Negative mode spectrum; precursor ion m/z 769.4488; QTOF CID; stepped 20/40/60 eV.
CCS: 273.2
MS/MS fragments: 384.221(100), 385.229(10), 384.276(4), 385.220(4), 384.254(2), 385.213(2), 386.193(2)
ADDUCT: [2M-H]-
FORMULA: C21H28FN5O
PRECURSOR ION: C42H55F2N10O2-
